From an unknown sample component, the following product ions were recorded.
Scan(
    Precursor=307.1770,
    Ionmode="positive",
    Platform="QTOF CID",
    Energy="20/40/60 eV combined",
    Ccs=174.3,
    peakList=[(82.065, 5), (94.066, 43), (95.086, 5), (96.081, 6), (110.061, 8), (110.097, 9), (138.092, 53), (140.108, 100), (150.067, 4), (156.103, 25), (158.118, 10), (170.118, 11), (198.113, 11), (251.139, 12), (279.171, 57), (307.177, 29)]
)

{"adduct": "[M+H]+", "neutral_mass": "306.1692", "precursor_ion": "C15H23N4O3+", "fragments": "198.113 C10H16NO3+, 170.118 C9H16NO2+, 158.118 C8H16NO2+, 156.103 C8H14NO2+, 140.108 C8H14NO+, 138.092 C8H12NO+, 110.097 C7H12N+, 94.066 C6H8N+", "formula": "C15H22N4O3", "rdbe": "7", "groups": "carboxylic acid; amide; piperidine", "smiles": "O=C(O)CCC1CCCCN1C(=O)Cn1cc(C2CC2)nn1"}
